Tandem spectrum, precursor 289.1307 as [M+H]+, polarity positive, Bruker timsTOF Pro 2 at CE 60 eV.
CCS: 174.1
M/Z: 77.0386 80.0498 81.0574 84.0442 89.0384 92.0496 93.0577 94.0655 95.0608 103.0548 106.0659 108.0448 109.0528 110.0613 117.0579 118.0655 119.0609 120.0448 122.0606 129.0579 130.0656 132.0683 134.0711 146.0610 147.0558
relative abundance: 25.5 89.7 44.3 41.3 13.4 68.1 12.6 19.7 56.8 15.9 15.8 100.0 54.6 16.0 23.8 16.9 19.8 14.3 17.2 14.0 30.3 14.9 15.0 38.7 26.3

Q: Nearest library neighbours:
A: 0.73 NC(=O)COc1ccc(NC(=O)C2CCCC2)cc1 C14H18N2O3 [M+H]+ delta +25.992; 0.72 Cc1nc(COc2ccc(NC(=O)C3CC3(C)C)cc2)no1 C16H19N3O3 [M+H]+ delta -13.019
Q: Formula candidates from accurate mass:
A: C11H23ClF2N2S (-1.5 ppm), C14H16N4O3 (+4.1 ppm), C14H24O2S2 (+5.7 ppm); 29 CHNOPSFCl formulas within 10 ppm
Q: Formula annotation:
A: C14H16N4O3
Q: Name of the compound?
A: 1-amino-N-{4-[(5-methyl-1,2,4-oxadiazol-3-yl)methoxy]phenyl}cyclopropane-1-carboxamide
Q: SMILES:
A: n1oc(C)nc1COc1ccc(NC(=O)C2(N)CC2)cc1
